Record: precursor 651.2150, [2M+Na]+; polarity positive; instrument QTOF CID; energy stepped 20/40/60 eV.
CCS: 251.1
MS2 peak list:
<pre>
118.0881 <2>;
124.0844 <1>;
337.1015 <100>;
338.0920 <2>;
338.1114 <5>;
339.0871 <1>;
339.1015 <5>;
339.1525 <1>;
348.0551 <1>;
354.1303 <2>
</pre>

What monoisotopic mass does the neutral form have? 314.1123
Elemental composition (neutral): C14H22N2O2S2
Assign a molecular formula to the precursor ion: C28H44N4NaO4S4+
Please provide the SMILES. C1CCCC1CS(=O)(=O)N1CCCCC1c1nccs1
